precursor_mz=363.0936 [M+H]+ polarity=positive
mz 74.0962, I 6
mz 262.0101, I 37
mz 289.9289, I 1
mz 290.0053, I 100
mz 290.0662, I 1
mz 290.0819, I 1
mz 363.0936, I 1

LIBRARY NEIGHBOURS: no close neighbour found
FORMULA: C16H18N4O2S2
PRECURSOR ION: C16H19N4O2S2+
FRAGMENTS: 290.0053 C12H8N3O2S2+, 262.0101 C11H8N3OS2+, 74.0962 C4H12N+
SMILES: CCN(CC)C(=O)Cn1nc(-c2cccs2)c2sc(C)nc2c1=O
INSTRUMENT: Orbitrap ID-X
COLLISION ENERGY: 20% (normalized)
